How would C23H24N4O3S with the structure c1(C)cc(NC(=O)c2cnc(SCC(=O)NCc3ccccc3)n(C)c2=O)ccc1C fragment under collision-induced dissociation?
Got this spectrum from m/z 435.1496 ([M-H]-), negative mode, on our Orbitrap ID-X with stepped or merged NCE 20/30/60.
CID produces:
strong (>30%): 125.0351 214.0983 [C12H12N3O-] 272.1034 361.1664
medium (5-30%): 57.9751 [CNS-] 109.0402 [C5H5N2O-] 288.0809 [C14H14N3O2S-] 435.1490 [C23H23N4O3S-]
weak (<5%): 106.0171 [C5H2N2O-] 141.0125 [C5H5N2OS-] 178.0316 231.0598 257.0381 [C13H9N2O2S-] 302.0962 [C15H16N3O2S-]
